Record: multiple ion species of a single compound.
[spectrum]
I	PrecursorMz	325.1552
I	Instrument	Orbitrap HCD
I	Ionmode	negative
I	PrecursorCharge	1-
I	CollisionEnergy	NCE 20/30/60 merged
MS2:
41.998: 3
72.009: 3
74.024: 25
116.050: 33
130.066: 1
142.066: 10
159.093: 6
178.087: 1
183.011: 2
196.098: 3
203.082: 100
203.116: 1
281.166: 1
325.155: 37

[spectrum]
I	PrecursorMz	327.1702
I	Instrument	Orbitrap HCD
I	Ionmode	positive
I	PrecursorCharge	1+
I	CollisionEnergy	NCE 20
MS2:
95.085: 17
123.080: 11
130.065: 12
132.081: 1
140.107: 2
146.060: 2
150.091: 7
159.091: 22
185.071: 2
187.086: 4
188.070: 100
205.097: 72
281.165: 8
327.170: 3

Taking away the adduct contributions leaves 326.1625 from 325.1552 as [M-H]-, 326.1629 from 327.1702 as [M+H]+.
Identify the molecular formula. C19H22N2O3
For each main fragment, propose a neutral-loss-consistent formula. from the [M-H]- precursor, 203.082 C11H11N2O2-; 159.093 C10H11N2-; 142.066 C10H8N-; 116.050 C8H6N-; 74.024 C2H4NO2-
Proposed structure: O=C(CC1=CCCCC1)NC(Cc1c[nH]c2ccccc12)C(=O)O
